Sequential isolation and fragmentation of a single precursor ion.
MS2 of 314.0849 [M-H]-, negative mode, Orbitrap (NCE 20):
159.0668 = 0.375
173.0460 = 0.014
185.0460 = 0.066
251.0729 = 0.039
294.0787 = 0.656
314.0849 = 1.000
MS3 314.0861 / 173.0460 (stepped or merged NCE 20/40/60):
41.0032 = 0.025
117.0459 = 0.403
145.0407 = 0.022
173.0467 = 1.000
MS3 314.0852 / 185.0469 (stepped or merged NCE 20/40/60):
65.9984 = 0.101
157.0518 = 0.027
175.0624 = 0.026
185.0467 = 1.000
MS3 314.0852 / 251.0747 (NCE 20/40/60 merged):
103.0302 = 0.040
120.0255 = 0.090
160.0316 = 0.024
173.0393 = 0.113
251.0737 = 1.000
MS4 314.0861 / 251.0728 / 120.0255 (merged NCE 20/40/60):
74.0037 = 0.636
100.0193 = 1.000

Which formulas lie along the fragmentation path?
C15H10F2N5O-, minus C6H5F2N gives C9H5N4O-
{"formula": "C15H11F2N5O", "smiles": "O=C(Cc1nc(-c2ccccn2)n[nH]1)Nc1cc(F)ccc1F", "name": "N-(2,5-DIFLUOROPHENYL)-2-[3-(PYRIDIN-2-YL)-1H-1,2,4-TRIAZOL-5-YL]ACETAMIDE"}
